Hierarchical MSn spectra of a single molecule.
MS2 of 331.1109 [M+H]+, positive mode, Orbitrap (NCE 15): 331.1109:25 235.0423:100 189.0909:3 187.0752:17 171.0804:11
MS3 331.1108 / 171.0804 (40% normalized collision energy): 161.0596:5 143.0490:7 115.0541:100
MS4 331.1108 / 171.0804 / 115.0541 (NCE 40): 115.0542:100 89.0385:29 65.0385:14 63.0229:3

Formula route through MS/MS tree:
C17H19N2O3S+, minus C5H8N2O2S gives C12H11O+, minus C3H4O gives C9H7+
Q: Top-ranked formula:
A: C17H18N2O3S
Q: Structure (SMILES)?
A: CCOc1ccc(S(=O)(=O)n2ccnc2CC)c2ccccc12
